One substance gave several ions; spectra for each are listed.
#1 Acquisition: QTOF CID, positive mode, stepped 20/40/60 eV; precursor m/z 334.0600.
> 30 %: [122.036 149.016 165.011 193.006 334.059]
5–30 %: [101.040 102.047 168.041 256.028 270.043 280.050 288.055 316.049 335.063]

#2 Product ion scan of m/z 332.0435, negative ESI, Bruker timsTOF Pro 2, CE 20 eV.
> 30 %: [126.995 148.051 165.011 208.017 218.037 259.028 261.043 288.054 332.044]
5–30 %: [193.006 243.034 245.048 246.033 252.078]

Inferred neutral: 333.0527 from 334.0600 as [M+H]+; 333.0508 from 332.0435 as [M-H]-
MolecularFormula: C15H12ClN3O4
Which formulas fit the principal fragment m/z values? from the [M-H]- precursor, 288.054 C14H11ClN3O2-; 259.028 C13H8ClN2O2-; 208.017 C10H7ClNO2-; 148.051 C7H6N3O-; 126.995 C6H4ClO-
Putative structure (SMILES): O=C(O)Cn1ccc(NC(=O)C2=Cc3cc(Cl)ccc3OC2)n1
